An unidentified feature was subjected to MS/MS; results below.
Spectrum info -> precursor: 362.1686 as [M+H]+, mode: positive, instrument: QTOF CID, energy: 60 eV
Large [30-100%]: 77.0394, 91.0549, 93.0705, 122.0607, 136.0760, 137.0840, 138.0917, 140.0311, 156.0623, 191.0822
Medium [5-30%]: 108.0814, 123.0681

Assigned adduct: [M+H]+. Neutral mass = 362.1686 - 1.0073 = 361.1613 Da.
Taking C19H21F2N3O2 from the 67 candidates at 10 ppm (+3.2 ppm error, RDBE 10).
Going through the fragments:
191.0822 C10H11N2O2+, loss of C9H11F2N
156.0623 C8H8F2N+, loss of C11H14N2O2
140.0311 C7H4F2N+, loss of C12H18N2O2
138.0917 C8H12NO+, loss of C11H10F2N2O
137.0840 C8H11NO+, loss of C11H11F2N2O
136.0760 C8H10NO+, loss of C11H12F2N2O
123.0681 C7H9NO+, loss of C12H13F2N2O
Substructures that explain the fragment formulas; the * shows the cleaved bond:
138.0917 *c1cc(O)nc(C(C)C)c1
137.0840 *c1cc(O)nc(C(C)C)c1
136.0760 *c1cc(O)nc(C(C)C)c1
Structure: n1c(O)cc(C(=O)N2CCN(c3cc(F)ccc3F)CC2)cc1C(C)C (C19H21F2N3O2).
